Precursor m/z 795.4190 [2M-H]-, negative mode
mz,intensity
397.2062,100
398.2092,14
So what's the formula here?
C19H28F2N4O3
Annotated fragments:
397.2062 C19H27F2N4O3-
Instrument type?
Bruker timsTOF Pro 2
Which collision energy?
20 eV
CCS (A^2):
280.7
